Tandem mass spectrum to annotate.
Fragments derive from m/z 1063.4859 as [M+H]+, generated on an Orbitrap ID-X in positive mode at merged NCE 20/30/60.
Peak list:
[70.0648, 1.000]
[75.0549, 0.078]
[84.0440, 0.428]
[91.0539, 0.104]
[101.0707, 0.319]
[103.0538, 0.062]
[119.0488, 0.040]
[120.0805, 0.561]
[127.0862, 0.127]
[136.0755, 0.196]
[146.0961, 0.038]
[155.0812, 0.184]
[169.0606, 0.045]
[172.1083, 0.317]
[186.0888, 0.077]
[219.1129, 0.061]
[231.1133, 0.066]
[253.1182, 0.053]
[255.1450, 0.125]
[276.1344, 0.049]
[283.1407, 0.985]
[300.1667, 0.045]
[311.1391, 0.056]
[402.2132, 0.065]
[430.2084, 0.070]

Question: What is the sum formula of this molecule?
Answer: C54H66N10O13
Question: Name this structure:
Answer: chemerin C-terminal peptide
Question: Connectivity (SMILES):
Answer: CC(NC(=O)C(Cc1ccccc1)NC(=O)C(CCC(N)=O)NC(=O)CNC(=O)C1CCCN1C(=O)C(Cc1ccccc1)NC(=O)C(N)Cc1ccc(O)cc1)C(=O)NC(Cc1ccccc1)C(=O)NC(CO)C(=O)O
